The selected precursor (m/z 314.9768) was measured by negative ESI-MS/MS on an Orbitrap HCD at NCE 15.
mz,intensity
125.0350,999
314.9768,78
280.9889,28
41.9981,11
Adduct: [M-H]-
Neutral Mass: 315.9840
Formula: C12H10Cl2N2O2S
Precursor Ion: C12H9Cl2N2O2S-
Fragments: 125.0350 C5H5N2O2-
Smiles: c1(CSCc2ccc(Cl)c(Cl)c2)cc(=O)[nH]c(=O)[nH]1
